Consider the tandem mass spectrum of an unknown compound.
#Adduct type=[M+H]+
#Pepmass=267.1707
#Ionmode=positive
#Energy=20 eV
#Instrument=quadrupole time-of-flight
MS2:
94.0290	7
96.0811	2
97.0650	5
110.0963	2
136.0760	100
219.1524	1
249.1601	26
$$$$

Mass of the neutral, [M+H]+ basis: 267.1707 - 1.0073 = 266.1634 Da
A 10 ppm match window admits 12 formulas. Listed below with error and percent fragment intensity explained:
C14H22N2O3 +1.4 ppm, 99%
C7H19FN8O2 +7.2 ppm, 94%
C12H19FN6 -7.9 ppm, 81%
Fragments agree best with C14H22N2O3, which has 5 rings plus double bonds and a +1.4 ppm error.
Fragment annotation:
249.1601 C14H21N2O2+, loss of water (H2O)
136.0760 C8H10NO+, loss of C6H13NO2
97.0650 C6H9O+, loss of C8H14N2O2
94.0290 C5H4NO+, loss of C9H19NO2
For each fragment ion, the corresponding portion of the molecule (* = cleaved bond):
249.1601 *C1(CNC(=O)c2cccn2C(C)C)CCOCC1
136.0760 *C(=O)c1cccn1C(C)C
97.0650 *CC1(*)CCOCC1
94.0290 *C(=O)c1cccn1*
Our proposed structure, CC(C)n1cccc1C(=O)NCC1(O)CCOCC1, matches the formula C14H22N2O3.
